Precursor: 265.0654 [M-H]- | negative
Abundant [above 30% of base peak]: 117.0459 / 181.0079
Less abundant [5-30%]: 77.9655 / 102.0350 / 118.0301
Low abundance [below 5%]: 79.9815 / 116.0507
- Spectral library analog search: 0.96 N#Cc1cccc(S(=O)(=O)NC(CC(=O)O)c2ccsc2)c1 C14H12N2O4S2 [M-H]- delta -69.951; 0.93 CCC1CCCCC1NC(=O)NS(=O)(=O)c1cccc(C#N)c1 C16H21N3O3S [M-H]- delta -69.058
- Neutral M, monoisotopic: 266.0725
- Which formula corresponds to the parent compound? C12H14N2O3S
- What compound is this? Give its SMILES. CC1(O)CC(NS(=O)(=O)c2cccc(C#N)c2)C1
- Instrument: Bruker timsTOF Pro 2
- Which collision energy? 40 eV
- CCS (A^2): 158.5
